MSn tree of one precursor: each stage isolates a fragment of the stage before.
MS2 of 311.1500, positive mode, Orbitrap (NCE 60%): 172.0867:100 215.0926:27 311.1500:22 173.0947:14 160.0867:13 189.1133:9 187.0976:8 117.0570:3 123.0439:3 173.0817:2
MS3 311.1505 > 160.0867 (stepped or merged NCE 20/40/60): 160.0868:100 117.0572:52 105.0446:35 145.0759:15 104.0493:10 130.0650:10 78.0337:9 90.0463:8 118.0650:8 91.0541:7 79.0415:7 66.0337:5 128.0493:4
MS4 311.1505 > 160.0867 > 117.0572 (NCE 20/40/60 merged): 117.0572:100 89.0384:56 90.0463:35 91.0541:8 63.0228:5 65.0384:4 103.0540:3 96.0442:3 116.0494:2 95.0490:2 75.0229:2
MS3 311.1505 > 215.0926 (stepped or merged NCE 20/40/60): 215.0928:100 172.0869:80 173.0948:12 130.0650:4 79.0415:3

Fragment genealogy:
C17H19N4O2+ -(C8H9NO2)-> C9H10N3+ -(CH3N2)-> C8H7N+
C17H19N4O2+ -(C6H8O)-> C11H11N4O+
adduct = [M+H]+
formula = C17H18N4O2
smiles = Cc1cc(C(=O)NCc2cc(-c3ccncc3)nn2C)c(C)o1
